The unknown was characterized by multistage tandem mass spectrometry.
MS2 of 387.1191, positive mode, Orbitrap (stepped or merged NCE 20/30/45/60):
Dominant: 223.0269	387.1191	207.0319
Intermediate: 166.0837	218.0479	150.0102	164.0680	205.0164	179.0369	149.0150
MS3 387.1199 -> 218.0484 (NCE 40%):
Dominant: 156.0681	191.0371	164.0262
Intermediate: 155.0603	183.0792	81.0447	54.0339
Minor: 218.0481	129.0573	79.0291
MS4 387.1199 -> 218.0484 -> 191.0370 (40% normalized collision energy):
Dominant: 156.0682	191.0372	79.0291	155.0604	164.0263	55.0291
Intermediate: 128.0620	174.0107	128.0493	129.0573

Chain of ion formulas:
C17H19ClF3N4O+ -(C6H10F3NO)-> C11H9ClN3+ -(CHN)-> C10H8ClN2+
adduct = [M+H]+
formula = C17H18ClF3N4O
smiles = c1(C(=O)NCC2CCN(CC(F)(F)F)C2)cc(-c2ccccc2Cl)n[nH]1
